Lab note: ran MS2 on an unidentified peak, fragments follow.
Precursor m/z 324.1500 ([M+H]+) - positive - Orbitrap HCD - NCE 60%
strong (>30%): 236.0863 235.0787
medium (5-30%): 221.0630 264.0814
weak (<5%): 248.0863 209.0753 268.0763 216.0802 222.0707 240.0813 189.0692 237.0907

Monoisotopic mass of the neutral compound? 323.1434. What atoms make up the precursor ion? C19H19FN3O+. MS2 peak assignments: 264.0814 C17H11FNO+; 248.0863 C17H11FN+; 236.0863 C16H11FN+; 235.0787 C16H10FN+; 221.0630 C15H8FN+. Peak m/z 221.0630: C15H8FN+. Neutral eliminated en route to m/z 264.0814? C2H8N2. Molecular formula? C19H18FN3O. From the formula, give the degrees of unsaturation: 12. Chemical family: Organoheterocyclic compounds > Indoles and derivatives > Indoles. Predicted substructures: lactam; secondary amine; benzene ring; indole; aryl fluoride. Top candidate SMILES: CNCc1ccc(-c2[nH]c3cc(F)cc4c3c2CCNC4=O)cc1. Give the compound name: Rucaparib.
